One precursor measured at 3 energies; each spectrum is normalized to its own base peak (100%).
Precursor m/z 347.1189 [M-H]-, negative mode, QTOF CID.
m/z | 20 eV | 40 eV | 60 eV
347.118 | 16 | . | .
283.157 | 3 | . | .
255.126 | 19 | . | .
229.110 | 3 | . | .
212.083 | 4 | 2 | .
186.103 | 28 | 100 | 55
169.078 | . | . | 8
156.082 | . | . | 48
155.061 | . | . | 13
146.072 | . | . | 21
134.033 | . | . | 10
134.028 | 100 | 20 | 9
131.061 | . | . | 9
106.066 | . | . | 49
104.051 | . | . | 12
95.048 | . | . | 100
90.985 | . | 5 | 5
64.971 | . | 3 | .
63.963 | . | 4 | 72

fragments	255.126 C14H15N4O-, 186.103 C11H12N3-, 155.061 C10H7N2-, 134.028 C4H8NO2S-, 63.963 O2S-
formula	C16H20N4O3S
smiles	Cc1ccc(-n2nc(NC(=O)N3CCS(=O)(=O)CC3)cc2C)cc1
